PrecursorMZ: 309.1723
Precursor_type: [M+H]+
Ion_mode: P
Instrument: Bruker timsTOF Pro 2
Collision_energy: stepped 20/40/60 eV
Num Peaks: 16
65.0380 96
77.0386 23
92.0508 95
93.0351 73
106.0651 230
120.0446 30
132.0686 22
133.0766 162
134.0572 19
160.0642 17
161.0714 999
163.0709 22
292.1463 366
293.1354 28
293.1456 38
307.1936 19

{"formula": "C18H20N4O", "precursor_ion": "C18H21N4O+", "fragments": "292.1463 C18H18N3O+, 161.0714 C9H9N2O+, 133.0766 C8H9N2+, 106.0651 C7H8N+", "diagnostic_ions": "77.0386 = phenyl", "smiles": "O=C(NC1Cc2ccccc2C1N)c1cnc(C)nc1C1CC1"}
